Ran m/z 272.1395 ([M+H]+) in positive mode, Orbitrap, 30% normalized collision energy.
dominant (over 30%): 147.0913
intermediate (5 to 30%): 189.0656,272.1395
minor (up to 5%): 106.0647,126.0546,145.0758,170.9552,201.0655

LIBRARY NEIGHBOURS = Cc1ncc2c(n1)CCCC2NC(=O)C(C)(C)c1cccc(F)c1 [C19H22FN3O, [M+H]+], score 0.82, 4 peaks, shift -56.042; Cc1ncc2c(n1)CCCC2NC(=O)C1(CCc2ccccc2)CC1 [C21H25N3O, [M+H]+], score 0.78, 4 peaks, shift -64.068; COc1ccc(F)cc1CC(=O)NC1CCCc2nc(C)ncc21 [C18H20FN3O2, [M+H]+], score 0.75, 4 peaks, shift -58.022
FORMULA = C15H17N3O2
PRECURSOR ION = C15H18N3O2+
FRAGMENTS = 147.0913 C9H11N2+
RDBE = 9
SMILES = Cc1ncc2c(n1)CCCC2NC(=O)Cc1ccco1
